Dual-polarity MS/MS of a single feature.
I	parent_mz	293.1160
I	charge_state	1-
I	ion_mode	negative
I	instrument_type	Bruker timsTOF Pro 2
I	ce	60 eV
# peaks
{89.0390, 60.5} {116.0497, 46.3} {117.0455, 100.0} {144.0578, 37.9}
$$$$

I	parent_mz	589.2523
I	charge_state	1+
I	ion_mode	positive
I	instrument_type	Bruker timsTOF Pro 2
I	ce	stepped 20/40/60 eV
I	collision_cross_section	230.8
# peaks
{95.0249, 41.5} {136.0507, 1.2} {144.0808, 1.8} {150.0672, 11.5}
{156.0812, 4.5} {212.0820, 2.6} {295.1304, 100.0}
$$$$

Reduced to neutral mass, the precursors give 294.1233 from 293.1160 as [M-H]-, 294.1225 from 589.2523 as [2M+H]+.
Question: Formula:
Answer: C15H14N6O
Question: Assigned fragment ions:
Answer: from the [2M+H]+ precursor, 295.1304 C15H15N6O+, 150.0672 C7H8N3O+, 95.0249 C4H3N2O+
Question: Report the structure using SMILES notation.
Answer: O=C(c1cc[nH]n1)N1CC(n2cc(-c3ccccc3)nn2)C1
